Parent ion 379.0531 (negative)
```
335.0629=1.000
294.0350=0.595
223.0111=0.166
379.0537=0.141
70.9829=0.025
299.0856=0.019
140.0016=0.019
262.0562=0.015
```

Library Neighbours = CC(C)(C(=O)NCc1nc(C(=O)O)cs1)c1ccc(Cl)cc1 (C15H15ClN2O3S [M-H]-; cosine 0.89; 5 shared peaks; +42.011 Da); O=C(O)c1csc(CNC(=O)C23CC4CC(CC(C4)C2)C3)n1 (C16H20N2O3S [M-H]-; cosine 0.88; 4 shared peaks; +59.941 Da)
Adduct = [M-H]-
Neutral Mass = 380.0598
Formula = C17H17ClN2O4S
Groups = carboxylic acid, amide, benzene ring, thiazole, aryl chloride
Smiles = O=C(O)c1csc(CNC(=O)C2(c3ccc(Cl)cc3)CCOCC2)n1
Instrument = Bruker timsTOF Pro 2
Collision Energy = stepped 20/40/60 eV
Ccs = 190.8
